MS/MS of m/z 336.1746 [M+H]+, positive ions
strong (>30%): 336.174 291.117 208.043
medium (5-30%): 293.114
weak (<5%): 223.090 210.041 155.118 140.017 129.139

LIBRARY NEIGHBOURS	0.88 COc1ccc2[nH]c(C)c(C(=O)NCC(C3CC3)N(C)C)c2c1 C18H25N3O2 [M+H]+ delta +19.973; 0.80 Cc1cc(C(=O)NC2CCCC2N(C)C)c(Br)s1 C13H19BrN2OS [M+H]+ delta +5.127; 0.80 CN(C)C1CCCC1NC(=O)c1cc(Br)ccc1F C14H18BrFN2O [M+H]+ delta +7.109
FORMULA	C17H25N3O2S
FRAGMENTS	291.117 C15H19N2O2S+, 208.043 C10H10NO2S+, 155.118 C8H15N2O+
GROUPS	amide, tertiary amine, thiophene
SMILES	N(CC(C1CC1)N(C)C)C(=O)c1sc(NC(=O)C2CC2)cc1C
NAME	5-cyclopropaneamido-N-[2-cyclopropyl-2-(dimethylamino)ethyl]-3-methylthiophene-2-carboxamide
INSTRUMENT	Bruker timsTOF Pro 2
COLLISION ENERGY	20 eV
CCS	189.1
